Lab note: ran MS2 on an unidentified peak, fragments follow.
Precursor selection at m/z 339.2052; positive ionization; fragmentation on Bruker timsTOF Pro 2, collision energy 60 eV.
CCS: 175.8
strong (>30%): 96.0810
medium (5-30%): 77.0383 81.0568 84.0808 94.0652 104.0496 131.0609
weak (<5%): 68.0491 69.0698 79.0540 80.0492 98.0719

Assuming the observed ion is [M+H]+, M is 339.2052 - 1.0073 = 338.1979 Da.
Accurate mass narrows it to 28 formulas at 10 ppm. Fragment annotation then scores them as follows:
C16H27ClN6 -1.9 ppm, 100%
C17H22N8 +3.5 ppm, 100%
C21H26N2O2 -4.4 ppm, 100%
Candidate C17H22N8 preferred (+3.5 ppm, RDBE 11); candidates such as C16H27ClN6 achieve the same coverage only with more heteroatom kinds.
Top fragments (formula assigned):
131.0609 C8H7N2+, loss of C9H16N6
96.0810 C6H10N+, loss of C11H13N7
94.0652 C6H8N+, loss of C11H15N7
84.0808 C5H10N+, loss of C12H13N7
81.0568 C5H7N+, loss of C12H16N7
80.0492 C5H6N+, loss of C12H17N7
77.0383 C6H5+, loss of C11H18N8; phenyl
69.0698 C5H9+, loss of C12H14N8
Substructures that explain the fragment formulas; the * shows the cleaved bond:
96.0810 *CC1CCCN1C*
94.0652 *CC1CCCN1C*
77.0383 *c1ccccc1
Best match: Cc1nc(C)n(CC2CCCN2Cc2nnnn2-c2ccccc2)n1 [C17H22N8]
